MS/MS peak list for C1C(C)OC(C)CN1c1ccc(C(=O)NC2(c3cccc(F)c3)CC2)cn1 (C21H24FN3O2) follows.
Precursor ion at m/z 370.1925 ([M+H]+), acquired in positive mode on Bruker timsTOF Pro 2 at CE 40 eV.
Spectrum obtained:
161.0714 = 100 [C9H9N2O+]
91.0543 = 64
312.1512 = 57 [C18H19FN3O+]
191.1187 = 31
283.1121 = 23
370.1934 = 22 [C21H25FN3O2+]
352.1822 = 20 [C21H23FN3O+]
255.0929 = 16 [C15H12FN2O+]
CCS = 201.3
